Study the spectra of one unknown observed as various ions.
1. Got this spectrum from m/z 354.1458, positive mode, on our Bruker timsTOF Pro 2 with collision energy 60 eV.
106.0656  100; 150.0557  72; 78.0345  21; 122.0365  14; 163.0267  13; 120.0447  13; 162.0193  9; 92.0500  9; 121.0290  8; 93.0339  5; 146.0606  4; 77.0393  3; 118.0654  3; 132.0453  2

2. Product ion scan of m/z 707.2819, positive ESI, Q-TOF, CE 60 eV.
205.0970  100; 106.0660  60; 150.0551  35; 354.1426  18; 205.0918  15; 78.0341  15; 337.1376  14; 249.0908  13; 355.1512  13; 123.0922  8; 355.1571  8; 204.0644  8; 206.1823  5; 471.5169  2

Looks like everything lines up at 353.1385 from 354.1458 as [M+H]+; 353.1373 from 707.2819 as [2M+H]+ neutral.
Which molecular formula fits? C19H19N3O4. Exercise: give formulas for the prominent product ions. from the [2M+H]+ precursor, 205.0970 C11H13N2O2+, 150.0551 C8H8NO2+, 123.0922 C7H11N2+, 106.0660 C7H8N+, 78.0341 C5H4N+. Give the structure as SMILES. CC(NC(=O)C1CC(=O)N(c2ccc3c(c2)OCO3)C1)c1ccccn1.
